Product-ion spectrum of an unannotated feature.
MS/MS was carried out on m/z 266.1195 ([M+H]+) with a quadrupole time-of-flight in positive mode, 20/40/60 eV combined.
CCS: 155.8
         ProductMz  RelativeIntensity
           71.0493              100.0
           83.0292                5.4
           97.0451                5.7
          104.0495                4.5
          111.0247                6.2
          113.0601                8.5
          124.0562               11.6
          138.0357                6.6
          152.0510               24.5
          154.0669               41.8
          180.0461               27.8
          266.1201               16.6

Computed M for [M+H]+: 266.1195 - 1.0073 = 265.1122
Candidate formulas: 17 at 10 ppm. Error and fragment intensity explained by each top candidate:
C14H16FNO3 +3.0 ppm, 100%
C8H17FN5O2P +6.9 ppm, 85%
C17H15NO2 +7.3 ppm, 68%
C7H13F2N7O2 +8.8 ppm, 95%
C9H19N3O4S +9.8 ppm, 91%
Top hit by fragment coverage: C14H16FNO3 [+3.0 ppm, RDBE 7]
Subformula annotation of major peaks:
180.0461 C9H7FNO2+, loss of C5H10O
154.0669 C8H9FNO+, loss of C6H8O2
152.0510 C8H7FNO+, loss of C6H10O2
138.0357 C7H5FNO+, loss of C7H12O2
124.0562 C7H7FN+, loss of C7H10O3
113.0601 C6H9O2+, loss of C8H8FNO
111.0247 C6H4FO+, loss of C8H13NO2
97.0451 C6H6F+, loss of C8H11NO3
71.0493 C4H7O+, loss of C10H10FNO2
Substructure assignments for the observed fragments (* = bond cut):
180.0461 *C(=O)N1CCOc2ccc(F)cc21
154.0669 *N1CCOc2ccc(F)cc21
152.0510 *N1CCOc2ccc(F)cc21
113.0601 *C(=O)CC1CCCO1
The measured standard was 1-(6-fluoro-3,4-dihydro-2H-1,4-benzoxazin-4-yl)-2-(oxolan-2-yl)ethan-1-one (C14H16FNO3), SMILES O=C(CC1CCCO1)N1CCOc2ccc(F)cc21.
